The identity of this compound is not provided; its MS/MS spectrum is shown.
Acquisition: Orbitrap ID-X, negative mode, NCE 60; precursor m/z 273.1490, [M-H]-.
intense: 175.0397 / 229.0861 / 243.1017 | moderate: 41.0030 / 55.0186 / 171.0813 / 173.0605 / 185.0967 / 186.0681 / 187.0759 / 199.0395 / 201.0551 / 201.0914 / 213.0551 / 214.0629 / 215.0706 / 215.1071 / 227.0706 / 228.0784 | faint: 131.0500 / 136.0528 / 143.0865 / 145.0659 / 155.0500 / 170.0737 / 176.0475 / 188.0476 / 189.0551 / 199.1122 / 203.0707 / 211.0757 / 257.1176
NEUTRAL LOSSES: C4H8O2 (C4H8O2) to 185.0967
FORMULA: C17H22O3
CLASS: Organic oxygen compounds > Organooxygen compounds > Carbonyl compounds
SMILES: CCC(C)C=C(C)C=Cc1cc(O)c(C)c(O)c1C=O
